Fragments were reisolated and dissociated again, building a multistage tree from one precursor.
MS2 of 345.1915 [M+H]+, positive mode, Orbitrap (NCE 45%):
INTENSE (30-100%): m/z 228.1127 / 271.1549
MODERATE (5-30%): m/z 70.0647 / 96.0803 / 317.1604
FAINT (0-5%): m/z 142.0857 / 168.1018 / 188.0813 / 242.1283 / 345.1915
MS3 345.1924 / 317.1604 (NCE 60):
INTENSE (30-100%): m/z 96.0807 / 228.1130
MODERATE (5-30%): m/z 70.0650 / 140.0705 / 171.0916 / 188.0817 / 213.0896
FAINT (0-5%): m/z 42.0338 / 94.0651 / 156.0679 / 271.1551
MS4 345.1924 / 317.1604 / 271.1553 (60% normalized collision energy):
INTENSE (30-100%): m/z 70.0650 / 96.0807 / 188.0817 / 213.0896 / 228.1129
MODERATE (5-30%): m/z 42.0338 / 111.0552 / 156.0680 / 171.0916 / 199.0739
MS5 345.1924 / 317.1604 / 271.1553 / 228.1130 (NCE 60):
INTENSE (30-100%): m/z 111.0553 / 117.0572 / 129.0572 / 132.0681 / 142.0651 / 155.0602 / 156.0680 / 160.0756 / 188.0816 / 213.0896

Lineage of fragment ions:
C18H25N4O3+, minus C2H4 gives C16H21N4O3+, minus CH2O2 gives C15H19N4O+, minus C2H5N gives C13H14N3O+
What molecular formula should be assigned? C18H24N4O3
Which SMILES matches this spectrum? CCOC(=O)CN1CCC(c2nn(C)c(=O)n2-c2ccccc2)CC1
